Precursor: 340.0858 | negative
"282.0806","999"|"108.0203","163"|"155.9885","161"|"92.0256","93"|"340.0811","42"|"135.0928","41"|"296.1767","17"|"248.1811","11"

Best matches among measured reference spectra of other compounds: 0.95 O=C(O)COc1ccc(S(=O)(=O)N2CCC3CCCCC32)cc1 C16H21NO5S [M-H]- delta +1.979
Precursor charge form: [M-H]-
Neutral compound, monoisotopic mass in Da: 341.0933
Formula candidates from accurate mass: C15H19NO6S (-0.7 ppm), C12H16F4N3O2P (+4.3 ppm), C7H19F3N5O3PS (+9.5 ppm), C8H19F3N3O6P (-9.6 ppm); 79 CHNOPSFCl formulas within 10 ppm
Formula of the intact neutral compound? C15H19NO6S
Does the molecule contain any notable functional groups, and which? carboxylic acid, sulfonamide, benzene ring
Tentative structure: C1OCCN(S(=O)(=O)c2ccc(OCC(=O)O)cc2)CC12CC2
Name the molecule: 2-(4-{5-oxa-8-azaspiro[2.6]nonane-8-sulfonyl}phenoxy)acetic acid
Which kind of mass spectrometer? Bruker timsTOF Pro 2
Collision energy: 20/40/60 eV combined
Collision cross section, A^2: 195.8
